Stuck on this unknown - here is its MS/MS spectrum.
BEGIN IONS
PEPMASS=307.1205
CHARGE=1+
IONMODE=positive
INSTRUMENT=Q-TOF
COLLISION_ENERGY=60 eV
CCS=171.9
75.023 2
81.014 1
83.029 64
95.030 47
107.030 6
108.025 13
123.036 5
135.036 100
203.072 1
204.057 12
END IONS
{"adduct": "[M+H]+", "formula": "C14H15FN4O3", "smiles": "n1(-c2ccc(F)cc2)nc(C(=O)N2CC(O)(CO)C2)nc1C"}
